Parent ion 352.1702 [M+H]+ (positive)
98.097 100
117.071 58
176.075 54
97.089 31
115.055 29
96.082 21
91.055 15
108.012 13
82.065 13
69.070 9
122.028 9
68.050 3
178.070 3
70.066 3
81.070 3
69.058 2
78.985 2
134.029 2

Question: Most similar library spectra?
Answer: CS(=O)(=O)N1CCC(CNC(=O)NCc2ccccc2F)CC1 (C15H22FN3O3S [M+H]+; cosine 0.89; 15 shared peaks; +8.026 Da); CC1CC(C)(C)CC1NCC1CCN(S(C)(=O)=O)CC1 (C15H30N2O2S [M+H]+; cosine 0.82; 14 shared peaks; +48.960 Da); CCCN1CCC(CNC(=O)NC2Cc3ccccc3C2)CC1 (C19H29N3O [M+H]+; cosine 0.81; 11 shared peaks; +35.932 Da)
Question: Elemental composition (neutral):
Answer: C17H25N3O3S
Question: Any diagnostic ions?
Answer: 91.055 = benzyl/tropylium
Question: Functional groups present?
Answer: sulfonamide, urea, benzene ring, piperidine
Question: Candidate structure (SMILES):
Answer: CS(=O)(=O)N1CCC(CNC(=O)NC2Cc3ccccc3C2)CC1
Question: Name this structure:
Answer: 3-(2,3-dihydro-1H-inden-2-yl)-1-[(1-methanesulfonylpiperidin-4-yl)methyl]urea
Question: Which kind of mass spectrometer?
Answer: Bruker timsTOF Pro 2
Question: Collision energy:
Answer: 60 eV
Question: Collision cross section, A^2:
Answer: 181.8
